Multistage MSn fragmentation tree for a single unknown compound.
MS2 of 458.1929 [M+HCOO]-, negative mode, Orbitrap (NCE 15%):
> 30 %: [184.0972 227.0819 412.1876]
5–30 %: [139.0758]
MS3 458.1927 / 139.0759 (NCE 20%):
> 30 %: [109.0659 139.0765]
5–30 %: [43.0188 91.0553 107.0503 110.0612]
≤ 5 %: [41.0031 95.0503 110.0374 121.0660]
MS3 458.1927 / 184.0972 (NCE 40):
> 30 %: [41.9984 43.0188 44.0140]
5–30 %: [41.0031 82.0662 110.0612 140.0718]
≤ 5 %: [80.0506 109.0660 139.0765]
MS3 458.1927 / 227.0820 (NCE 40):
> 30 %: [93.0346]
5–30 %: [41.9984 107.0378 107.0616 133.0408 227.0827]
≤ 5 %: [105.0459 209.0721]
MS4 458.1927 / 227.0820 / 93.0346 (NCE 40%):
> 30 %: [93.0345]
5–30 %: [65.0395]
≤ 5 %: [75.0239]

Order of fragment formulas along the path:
C23H28N3O7-, minus C15H17N3O5 gives C8H11O2-
C23H28N3O7-, minus C14H14N2O4 gives C9H14NO3-
C23H28N3O7-, minus C10H17NO5 gives C13H11N2O2-, minus C7H6N2O gives C6H5O-
Give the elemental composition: C22H27N3O5. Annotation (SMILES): NC(=O)c1ccccc1Oc1ccc(NC(=O)NC(CCO)C2CCOCC2)cc1.
